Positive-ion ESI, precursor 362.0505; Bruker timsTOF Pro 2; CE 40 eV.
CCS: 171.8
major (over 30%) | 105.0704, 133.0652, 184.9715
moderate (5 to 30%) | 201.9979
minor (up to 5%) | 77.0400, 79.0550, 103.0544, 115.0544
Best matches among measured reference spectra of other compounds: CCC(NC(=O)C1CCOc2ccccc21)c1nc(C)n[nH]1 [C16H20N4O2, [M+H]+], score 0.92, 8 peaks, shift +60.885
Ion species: [M+H]+
What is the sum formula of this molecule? C16H16BrN3O2
Interpreted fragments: 201.9979 C6H9BrN3+; 184.9715 C6H6BrN2+; 133.0652 C9H9O+; 105.0704 C8H9+; 79.0550 C6H7+
Substructure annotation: amide, benzene ring, pyrimidine, aryl bromide
Top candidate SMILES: CC(NC(=O)C1COc2ccccc2C1)c1ncc(Br)cn1
